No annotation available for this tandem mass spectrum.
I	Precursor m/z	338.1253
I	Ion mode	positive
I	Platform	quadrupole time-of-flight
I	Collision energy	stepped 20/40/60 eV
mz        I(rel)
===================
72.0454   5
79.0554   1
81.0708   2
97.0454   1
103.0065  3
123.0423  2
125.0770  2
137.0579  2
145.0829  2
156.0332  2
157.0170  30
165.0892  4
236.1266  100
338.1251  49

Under [M+H]+, neutral M equals 338.1253 - 1.0073 = 337.1180 Da.
Elemental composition C14H19ClF3N3O (+3.4 ppm, RDBE 5), picked from 59 formulas within 10 ppm.
Main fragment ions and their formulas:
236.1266 C11H17F3NO+, loss of C3H3ClN2
165.0892 C8H12F3+, loss of C6H8ClN3O
157.0170 C6H6ClN2O+, loss of C8H14F3N
72.0454 C3H6NO+, loss of C11H14ClF3N2
Assign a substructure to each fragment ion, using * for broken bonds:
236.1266 *CCC(=O)NC1CCCCC1CC(F)(F)F
165.0892 *C1CCCCC1CC(F)(F)F
157.0170 *C(=O)CCn1cc(Cl)cn1
72.0454 *CCC(=O)N*
Solution: 3-(4-chloro-1H-pyrazol-1-yl)-N-[(1S,2S)-2-(2,2,2-trifluoroethyl)cyclohexyl]propanamide (C14H19ClF3N3O), SMILES O=C(CCn1cc(Cl)cn1)NC1CCCCC1CC(F)(F)F.
Stereoisomers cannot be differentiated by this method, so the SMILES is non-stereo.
